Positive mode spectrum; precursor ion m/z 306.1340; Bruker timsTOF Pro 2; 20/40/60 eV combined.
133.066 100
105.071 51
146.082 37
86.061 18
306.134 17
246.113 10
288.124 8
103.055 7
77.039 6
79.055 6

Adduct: [M+H]+
Formula: C16H19NO5
Precursor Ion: C16H20NO5+
Fragments: 146.082 C6H12NO3+, 133.066 C9H9O+, 105.071 C8H9+
Diagnostic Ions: 77.039 = phenyl
Smiles: O=C(O)CC1COCCN1C(=O)C1CCOc2ccccc21
Name: 2-[4-(3,4-dihydro-2H-1-benzopyran-4-carbonyl)morpholin-3-yl]acetic acid
